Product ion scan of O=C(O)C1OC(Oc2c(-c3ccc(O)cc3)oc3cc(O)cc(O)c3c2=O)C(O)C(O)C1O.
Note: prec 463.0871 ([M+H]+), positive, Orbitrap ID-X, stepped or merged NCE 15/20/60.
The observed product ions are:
73.0279 <38>,
85.0279 <87>,
113.0228 <28>,
121.0279 <27>,
153.0177 <37>,
159.0283 <37>,
165.0179 <23>,
287.0550 <1000>
